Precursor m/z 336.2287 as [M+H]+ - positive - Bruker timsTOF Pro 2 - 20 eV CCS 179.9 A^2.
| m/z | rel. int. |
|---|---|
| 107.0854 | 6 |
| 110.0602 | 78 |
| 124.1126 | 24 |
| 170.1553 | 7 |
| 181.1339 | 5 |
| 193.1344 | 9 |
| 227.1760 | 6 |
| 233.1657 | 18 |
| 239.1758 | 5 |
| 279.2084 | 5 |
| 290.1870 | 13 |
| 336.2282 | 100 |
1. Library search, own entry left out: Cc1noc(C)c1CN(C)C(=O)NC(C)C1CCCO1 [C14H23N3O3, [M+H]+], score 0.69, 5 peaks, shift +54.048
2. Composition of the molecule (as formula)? C18H29N3O3
3. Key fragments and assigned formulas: 290.1870 C16H24N3O2+; 193.1344 C11H17N2O+; 170.1553 C10H20NO+; 124.1126 C8H14N+; 110.0602 C6H8NO+
4. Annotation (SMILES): CCOC1CC(NC(=O)N(C)Cc2c(C)noc2C)C12CCCC2
